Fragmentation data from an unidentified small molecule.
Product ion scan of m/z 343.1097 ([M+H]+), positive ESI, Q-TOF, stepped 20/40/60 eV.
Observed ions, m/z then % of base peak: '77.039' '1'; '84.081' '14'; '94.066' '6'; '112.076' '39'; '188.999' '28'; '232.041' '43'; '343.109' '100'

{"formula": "C15H20Cl2N4O", "smiles": "O=C(C1CCNCC1)N1CCN(c2ncc(Cl)cc2Cl)CC1"}
